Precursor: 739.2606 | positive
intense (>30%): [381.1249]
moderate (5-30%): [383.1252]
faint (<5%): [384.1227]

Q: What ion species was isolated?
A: [2M+Na]+
Q: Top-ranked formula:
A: C19H22N2O3S
Q: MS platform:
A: Bruker timsTOF Pro 2
Q: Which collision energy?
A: 40 eV
Q: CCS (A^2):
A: 262.3
